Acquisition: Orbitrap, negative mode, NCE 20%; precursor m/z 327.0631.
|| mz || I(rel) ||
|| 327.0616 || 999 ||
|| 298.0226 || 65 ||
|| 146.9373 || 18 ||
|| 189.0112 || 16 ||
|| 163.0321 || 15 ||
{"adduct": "[M-H]-", "formula": "C17H16N2OS2", "smiles": "c1(C)nc2ccc(NC(=O)c3cccc(SCC)c3)cc2s1"}
